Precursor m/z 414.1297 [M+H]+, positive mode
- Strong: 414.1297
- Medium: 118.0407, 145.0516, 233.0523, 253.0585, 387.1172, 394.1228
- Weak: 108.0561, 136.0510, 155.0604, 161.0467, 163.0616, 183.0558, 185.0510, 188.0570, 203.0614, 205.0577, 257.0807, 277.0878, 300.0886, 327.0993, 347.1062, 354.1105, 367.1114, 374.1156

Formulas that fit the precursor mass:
C13H16F5N7O3 (-2.6 ppm), C19H14F3N7O (+3.0 ppm), C15H21FN7O2PS (+6.1 ppm), C17H29Cl2NO4S (+7.2 ppm); 178 CHNOPSFCl formulas within 10 ppm
Formula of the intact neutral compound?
C19H14F3N7O
Best-matching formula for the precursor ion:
C19H15F3N7O+
Which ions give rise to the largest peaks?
394.1228 C19H14F2N7O+, 253.0585 C12H8F3N2O+, 233.0523 C12H7F2N2O+
Identify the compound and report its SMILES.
Cc1ccccc1-n1ncc(C(=O)Nc2ccc(-n3nccn3)nc2)c1C(F)(F)F
Instrument:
Bruker timsTOF Pro 2
Energy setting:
stepped 20/40/60 eV
Collision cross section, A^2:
195.5
